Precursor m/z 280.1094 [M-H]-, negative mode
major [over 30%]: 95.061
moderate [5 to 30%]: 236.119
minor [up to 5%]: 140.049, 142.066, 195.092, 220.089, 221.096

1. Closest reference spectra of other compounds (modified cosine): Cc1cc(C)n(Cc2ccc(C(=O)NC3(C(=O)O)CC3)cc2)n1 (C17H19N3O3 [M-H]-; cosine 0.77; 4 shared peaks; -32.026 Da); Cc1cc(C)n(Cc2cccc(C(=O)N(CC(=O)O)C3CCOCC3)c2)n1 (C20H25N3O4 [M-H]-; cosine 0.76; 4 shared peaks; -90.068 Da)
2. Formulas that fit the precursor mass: C16H15N3O2 (+0.9 ppm), C9H12FN9O (+6.4 ppm), C14H14F3N3 (+9.6 ppm); 23 CHNOPSFCl formulas within 10 ppm
3. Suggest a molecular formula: C16H15N3O2
4. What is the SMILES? Cc1cc(C)n(Cc2cc(C(=O)O)c3ccccc3n2)n1
5. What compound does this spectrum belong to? 2-[(3,5-dimethyl-1H-pyrazol-1-yl)methyl]quinoline-4-carboxylic acid
6. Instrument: Bruker timsTOF Pro 2
7. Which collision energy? 40 eV
8. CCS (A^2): 249.6
